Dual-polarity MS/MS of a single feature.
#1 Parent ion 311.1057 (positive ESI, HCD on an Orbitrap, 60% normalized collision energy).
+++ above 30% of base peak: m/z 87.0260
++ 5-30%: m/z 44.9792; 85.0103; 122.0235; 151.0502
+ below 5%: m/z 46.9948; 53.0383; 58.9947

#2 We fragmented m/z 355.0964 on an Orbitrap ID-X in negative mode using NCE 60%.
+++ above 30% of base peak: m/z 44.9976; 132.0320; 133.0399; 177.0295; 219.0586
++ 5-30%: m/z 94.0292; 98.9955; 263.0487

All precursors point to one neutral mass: 310.0984 from 311.1057 as [M+H]+, 310.0982 from 355.0964 as [M+HCOO]-.
- Molecular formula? C14H18N2O4S
- Product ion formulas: from the [M+H]+ precursor, 151.0502 C7H7N2O2+, 122.0235 C6H4NO2+, 87.0260 C4H7S+, 85.0103 C4H5S+, 44.9792 CHS+
- Identify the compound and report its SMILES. CCOC(=O)CNC(=O)c1ccnc(OC2CCSC2)c1
